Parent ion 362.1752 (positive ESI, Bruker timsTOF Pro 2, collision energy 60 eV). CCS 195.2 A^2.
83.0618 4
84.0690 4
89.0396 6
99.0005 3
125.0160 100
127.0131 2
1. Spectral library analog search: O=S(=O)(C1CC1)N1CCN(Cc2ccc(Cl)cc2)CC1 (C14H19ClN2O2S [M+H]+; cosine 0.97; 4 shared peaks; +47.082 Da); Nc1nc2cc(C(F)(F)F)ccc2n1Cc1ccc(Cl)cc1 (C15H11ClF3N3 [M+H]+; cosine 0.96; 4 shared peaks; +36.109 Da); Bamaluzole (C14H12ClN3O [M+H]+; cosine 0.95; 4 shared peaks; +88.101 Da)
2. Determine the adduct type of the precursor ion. [M+H]+
3. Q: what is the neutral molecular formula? C18H24ClN5O
4. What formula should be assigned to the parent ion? C18H25ClN5O+
5. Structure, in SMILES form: c1cc(Cl)cc(CN2CCN(C(=O)c3cn(C(C)(C)C)nn3)CC2)c1
